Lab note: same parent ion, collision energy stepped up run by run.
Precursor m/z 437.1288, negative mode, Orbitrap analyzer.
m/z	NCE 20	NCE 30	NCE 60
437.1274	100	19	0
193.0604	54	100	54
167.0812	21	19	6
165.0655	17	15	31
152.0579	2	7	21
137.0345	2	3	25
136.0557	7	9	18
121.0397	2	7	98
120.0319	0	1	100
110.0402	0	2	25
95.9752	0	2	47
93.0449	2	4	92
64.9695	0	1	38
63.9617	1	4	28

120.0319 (C6H4N2O-) becomes the base peak at high energy, while 437.1274 (C19H22FN4O5S-) holds that role at low energy.
Name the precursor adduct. [M-H]-
Which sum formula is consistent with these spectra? C19H23FN4O5S
In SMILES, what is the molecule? CCOC(=O)C1=CN(CC(=O)N2CCN(c3ccc(F)cc3)CC2)S(=O)(=O)N=C1C
